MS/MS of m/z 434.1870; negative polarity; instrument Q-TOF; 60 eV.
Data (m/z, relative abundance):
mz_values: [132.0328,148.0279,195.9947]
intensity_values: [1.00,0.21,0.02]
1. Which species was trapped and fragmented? [M-H]-
2. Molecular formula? C20H29N5O4S
3. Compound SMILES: CC1CC(C)CN(C(=O)CN2CCN(S(=O)(=O)c3ccc4[nH]c(=O)[nH]c4c3)CC2)C1
4. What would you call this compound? 5-({4-[2-(3,5-dimethylpiperidin-1-yl)-2-oxoethyl]piperazin-1-yl}sulfonyl)-2,3-dihydro-1H-1,3-benzodiazol-2-one
